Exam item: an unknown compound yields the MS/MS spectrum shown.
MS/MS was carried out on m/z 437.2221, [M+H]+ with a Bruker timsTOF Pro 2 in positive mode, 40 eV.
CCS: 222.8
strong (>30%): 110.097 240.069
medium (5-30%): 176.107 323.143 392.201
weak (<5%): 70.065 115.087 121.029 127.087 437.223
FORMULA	C21H32N4O4S
SMILES	CC(C)CNS(=O)(=O)c1ccc(C(=O)N2CCC(N3CCCC3C(N)=O)CC2)cc1
